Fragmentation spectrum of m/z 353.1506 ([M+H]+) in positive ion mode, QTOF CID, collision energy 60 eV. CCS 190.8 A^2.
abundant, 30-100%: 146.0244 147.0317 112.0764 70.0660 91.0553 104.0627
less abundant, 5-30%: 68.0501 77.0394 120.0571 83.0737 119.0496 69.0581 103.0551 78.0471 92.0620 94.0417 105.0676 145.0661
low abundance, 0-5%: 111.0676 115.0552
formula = C20H20N2O4
groups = amide, methoxy, nitrile, benzene ring, pyrrolidine
smiles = c1ccccc1OC1CCN(C(=O)COc2ccc(C#N)cc2OC)C1
